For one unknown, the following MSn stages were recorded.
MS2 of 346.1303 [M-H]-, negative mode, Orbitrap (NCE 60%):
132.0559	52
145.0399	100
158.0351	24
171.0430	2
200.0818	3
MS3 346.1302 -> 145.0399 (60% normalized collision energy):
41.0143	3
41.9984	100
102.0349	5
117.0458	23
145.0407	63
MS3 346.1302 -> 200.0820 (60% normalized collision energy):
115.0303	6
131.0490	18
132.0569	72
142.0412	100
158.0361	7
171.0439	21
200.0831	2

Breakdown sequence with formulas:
C19H16N5O2- -(C11H11N3O)-> C8H5N2O-
C19H16N5O2- -(C8H6N2O)-> C11H10N3O-
1. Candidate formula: C19H17N5O2
2. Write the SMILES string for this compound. CCC(C(=O)Nc1nc2ccccc2[nH]1)n1cnc2ccccc2c1=O
